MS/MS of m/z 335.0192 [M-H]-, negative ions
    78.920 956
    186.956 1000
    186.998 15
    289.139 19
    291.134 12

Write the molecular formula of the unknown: C15H14BrFN2O. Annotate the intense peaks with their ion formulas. 186.956 C7H5BrF-, 78.920 Br-. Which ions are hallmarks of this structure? 78.920 = bromide. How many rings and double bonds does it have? 9. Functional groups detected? amide, benzene ring, pyridine, aryl fluoride, aryl bromide. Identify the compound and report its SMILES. CC(NC(=O)Cc1ccc(F)cc1Br)c1cccnc1. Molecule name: 2-(2-bromo-4-fluorophenyl)-N-[1-(pyridin-3-yl)ethyl]acetamide. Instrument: Bruker timsTOF Pro 2. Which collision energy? 20 eV. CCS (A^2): 168.7.
